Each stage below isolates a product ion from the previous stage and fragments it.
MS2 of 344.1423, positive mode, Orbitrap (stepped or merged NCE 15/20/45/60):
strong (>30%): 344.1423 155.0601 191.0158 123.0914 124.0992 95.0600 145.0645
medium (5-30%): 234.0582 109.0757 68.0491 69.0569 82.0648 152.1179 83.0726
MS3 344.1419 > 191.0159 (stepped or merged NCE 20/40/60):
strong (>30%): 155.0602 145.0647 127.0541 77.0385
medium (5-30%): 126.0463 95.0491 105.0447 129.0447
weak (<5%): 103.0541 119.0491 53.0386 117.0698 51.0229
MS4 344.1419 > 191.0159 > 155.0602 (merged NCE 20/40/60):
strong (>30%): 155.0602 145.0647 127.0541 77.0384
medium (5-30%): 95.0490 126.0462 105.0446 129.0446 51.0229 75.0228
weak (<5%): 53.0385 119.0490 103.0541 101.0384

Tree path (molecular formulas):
C18H22N3O2S+ -(C8H15N3)-> C10H7O2S+
1. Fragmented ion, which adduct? [M+H]+
2. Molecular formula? C18H21N3O2S
3. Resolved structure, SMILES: CCn1cc(CN(C)S(=O)(=O)c2ccc3ccccc3c2)c(C)n1
4. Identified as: N-[(1-ethyl-3-methyl-1H-pyrazol-4-yl)methyl]-N-methyl-2-naphthalenesulfonamide
